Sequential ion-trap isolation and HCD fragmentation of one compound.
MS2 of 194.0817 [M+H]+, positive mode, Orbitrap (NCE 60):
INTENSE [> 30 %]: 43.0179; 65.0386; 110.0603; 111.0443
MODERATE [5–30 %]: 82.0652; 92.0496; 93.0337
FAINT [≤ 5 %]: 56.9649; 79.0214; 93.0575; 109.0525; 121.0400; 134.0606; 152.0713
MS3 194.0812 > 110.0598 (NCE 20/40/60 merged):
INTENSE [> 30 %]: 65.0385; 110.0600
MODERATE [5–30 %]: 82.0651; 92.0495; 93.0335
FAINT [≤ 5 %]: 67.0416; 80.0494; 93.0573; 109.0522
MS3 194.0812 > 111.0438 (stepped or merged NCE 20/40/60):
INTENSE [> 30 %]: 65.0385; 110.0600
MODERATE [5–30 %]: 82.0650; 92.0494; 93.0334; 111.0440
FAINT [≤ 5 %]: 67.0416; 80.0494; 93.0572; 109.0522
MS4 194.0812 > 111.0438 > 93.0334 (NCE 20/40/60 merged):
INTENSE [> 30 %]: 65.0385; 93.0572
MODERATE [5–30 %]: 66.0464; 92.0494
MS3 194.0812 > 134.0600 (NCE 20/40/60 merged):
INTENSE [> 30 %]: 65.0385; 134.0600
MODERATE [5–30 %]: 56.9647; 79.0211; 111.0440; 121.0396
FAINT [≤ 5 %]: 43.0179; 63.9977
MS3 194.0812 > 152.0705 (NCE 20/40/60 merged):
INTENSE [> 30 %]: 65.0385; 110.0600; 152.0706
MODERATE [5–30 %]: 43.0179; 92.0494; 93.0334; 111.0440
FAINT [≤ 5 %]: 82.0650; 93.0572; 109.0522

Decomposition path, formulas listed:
C10H12NO3+ -(C4H4O2)-> C6H8NO+
C10H12NO3+ -(C2H4O2)-> C8H8NO+
C10H12NO3+ -(C2H2O)-> C8H10NO2+
1. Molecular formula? C10H11NO3
2. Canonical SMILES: CC(=O)Nc1ccc(OC(C)=O)cc1
3. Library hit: Diacetamate
